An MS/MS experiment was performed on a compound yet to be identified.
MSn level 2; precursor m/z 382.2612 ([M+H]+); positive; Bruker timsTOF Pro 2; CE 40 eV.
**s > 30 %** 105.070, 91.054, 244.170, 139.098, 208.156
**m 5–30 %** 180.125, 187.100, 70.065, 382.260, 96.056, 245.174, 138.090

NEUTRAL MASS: 381.2529
PRECURSOR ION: C22H32N5O+
FRAGMENTS: 244.170 C16H22NO+, 208.156 C10H18N5+, 180.125 C8H14N5+, 139.098 C6H11N4+, 91.054 C7H7+
DIAGNOSTIC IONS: 91.054 = benzyl/tropylium; 70.065 = pyrrolinium (proline/pyrrolidine immonium)
FORMULA: C22H31N5O
RDBE: 10
GROUPS: amide, tertiary amine, aniline nitrogen, benzene ring, pyrrolidine, pyrimidine
SMILES: c1(CN(C)C2CCN(C(=O)C(c3ccccc3)C(C)CC)C2)nccc(N)n1
